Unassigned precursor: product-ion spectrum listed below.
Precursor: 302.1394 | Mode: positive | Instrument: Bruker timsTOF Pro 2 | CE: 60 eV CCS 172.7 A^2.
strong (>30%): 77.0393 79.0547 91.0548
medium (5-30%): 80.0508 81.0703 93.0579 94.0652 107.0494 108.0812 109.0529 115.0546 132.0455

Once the [M+H]+ adduct is accounted for, M = 302.1394 - 1.0073 = 301.1321 Da.
Of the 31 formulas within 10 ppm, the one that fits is C17H19NO4 (+2.4 ppm, RDBE 9).
Product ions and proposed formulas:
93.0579 C6H7N+, loss of C11H13O4
91.0548 C7H7+, loss of C10H13NO4; benzyl/tropylium
80.0508 C5H6N+, loss of C12H14O4
79.0547 C6H7+, loss of C11H13NO4
77.0393 C6H5+, loss of C11H15NO4; phenyl
Annotated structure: methyl 2-{4-[(4,5,6,7-tetrahydro-1,2-benzoxazol-3-yl)methoxy]phenyl}acetate (C17H19NO4), COC(=O)Cc1ccc(OCc2noc3c2CCCC3)cc1
